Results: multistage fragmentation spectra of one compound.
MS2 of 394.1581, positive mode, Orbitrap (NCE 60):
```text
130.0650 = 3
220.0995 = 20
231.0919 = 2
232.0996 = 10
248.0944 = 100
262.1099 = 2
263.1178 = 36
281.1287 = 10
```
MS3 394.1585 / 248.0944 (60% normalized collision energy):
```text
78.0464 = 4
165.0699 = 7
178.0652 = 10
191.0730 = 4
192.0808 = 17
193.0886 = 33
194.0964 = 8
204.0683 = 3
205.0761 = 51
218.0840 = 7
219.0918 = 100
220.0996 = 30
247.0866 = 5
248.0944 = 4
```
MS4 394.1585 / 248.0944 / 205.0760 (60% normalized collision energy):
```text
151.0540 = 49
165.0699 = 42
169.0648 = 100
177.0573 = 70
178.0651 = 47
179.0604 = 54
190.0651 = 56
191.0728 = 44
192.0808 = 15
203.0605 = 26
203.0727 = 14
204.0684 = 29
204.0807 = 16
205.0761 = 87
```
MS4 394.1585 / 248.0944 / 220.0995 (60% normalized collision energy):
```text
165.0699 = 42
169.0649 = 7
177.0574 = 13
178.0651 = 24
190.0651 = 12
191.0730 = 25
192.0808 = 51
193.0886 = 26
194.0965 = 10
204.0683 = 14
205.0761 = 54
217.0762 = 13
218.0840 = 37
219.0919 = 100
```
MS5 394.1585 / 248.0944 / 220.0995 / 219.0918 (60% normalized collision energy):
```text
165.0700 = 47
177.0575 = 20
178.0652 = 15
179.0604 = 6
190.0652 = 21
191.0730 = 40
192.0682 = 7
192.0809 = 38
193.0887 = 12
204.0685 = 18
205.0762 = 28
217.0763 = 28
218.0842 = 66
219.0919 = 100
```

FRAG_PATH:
C22H24N3O2S+, minus C6H12NOS gives C16H12N2O+, minus C2H3O gives C14H9N2+
C22H24N3O2S+, minus C6H12NOS gives C16H12N2O+, minus CO gives C15H12N2+, minus H gives C15H11N2+
ADDUCT	[M+H]+
FORMULA	C22H23N3O2S
SMILES	COc1cccc(Nc2cc(C(=O)N3CCSCC3)nc3ccc(C)cc23)c1
NAME	N-(3-METHOXYPHENYL)-6-METHYL-2-(THIOMORPHOLINE-4-CARBONYL)QUINOLIN-4-AMINE
